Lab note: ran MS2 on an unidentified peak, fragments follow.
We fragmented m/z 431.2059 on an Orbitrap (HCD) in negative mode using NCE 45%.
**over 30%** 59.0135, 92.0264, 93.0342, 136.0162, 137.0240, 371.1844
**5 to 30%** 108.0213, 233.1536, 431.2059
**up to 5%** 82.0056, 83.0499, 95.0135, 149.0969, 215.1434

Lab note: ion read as [M-H]-, so M = 431.2059 + 1.0073 = 432.2132 Da.
Note: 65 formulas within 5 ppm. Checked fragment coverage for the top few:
C17H29FN6O6 -0.2 ppm, 100%
C20H28N6O5 +2.4 ppm, 100%
C24H32O7 -3.8 ppm, 100%
Tie-break: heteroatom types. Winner C24H32O7 (-3.8 ppm, RDBE 9); runner-up C20H28N6O5 needs more element kinds.
Peak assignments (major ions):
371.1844 C22H27O5-, loss of acetic acid (C2H4O2)
137.0240 C7H5O3-, loss of C17H26O4
136.0162 C7H4O3-, loss of C17H27O4
93.0342 C6H5O-, loss of C18H26O6
59.0135 C2H3O2-, loss of C22H28O5; acetate or sugar cross-ring ion
It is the C24H32O7 compound drawn as CC(=O)OC1CC(O)(C(C)C)C2C(OC(=O)c3ccc(O)cc3)CC3(C)OC3CC12C.
